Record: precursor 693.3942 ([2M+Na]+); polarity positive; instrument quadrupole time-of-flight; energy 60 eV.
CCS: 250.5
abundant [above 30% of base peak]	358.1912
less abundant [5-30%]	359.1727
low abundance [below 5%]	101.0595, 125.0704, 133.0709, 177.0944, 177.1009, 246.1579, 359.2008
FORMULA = C18H26FN3O2
FRAGMENTS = 177.1009 C8H14N2NaO+
SMILES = CN1CCN(C(=O)CCN2CCC(Oc3cccc(F)c3)C2)CC1
